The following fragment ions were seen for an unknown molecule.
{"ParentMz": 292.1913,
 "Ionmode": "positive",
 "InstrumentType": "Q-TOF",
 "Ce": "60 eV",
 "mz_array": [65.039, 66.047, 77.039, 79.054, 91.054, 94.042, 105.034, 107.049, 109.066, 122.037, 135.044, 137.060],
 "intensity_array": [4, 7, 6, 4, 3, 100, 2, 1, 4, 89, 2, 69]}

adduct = [M+H]+
formula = C17H25NO3
smiles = CCCOc1cc(CN2CC3C(CO)C3C2)ccc1OC
